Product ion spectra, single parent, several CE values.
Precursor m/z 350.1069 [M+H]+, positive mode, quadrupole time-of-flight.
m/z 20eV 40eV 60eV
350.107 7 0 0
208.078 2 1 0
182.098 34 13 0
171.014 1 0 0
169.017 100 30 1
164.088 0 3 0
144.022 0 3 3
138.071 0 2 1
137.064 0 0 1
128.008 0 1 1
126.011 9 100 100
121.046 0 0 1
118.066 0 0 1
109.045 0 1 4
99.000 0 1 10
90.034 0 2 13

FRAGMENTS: 182.098 C10H13FNO+; 126.011 C6H5ClN+; 90.034 C6H4N+
FORMULA: C17H17ClFN3O2
SMILES: O=C(NCc1ccc(Cl)cn1)N1CCOC(c2cccc(F)c2)C1
